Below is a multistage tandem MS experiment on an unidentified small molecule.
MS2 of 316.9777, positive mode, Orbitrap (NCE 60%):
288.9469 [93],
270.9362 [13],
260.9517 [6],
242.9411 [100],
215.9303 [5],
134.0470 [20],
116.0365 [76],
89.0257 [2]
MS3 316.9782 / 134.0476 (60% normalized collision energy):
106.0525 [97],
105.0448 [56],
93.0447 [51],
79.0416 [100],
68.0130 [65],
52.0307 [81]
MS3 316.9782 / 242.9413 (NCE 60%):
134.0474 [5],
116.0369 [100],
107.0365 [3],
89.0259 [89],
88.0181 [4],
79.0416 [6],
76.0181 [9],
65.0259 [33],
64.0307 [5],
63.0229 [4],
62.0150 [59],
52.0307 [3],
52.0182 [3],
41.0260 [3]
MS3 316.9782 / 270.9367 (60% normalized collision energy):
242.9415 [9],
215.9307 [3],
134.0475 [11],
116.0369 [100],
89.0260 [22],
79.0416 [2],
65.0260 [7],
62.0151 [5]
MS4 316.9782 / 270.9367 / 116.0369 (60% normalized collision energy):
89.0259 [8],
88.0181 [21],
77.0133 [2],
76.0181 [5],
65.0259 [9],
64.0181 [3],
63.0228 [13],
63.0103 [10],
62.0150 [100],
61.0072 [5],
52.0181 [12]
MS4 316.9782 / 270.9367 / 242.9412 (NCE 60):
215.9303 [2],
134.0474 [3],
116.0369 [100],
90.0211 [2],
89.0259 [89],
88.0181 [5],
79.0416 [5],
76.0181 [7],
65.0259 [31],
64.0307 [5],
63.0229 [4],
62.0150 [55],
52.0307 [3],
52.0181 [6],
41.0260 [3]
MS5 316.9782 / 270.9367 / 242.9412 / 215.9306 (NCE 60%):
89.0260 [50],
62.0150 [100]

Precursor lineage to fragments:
C10H10IN2O2+, minus C3H4IO gives C7H6N2O+
C10H10IN2O2+, minus C3H6O2 gives C7H4IN2+
C10H10IN2O2+, minus C2H6O gives C8H4IN2O+, minus CIO gives C7H4N2+
C10H10IN2O2+, minus C2H6O gives C8H4IN2O+, minus CO gives C7H4IN2+, minus CHN gives C6H3IN+
Q: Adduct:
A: [M+H]+
Q: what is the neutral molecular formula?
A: C10H9IN2O2
Q: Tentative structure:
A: CCOC(=O)c1cccn2c(I)cnc12
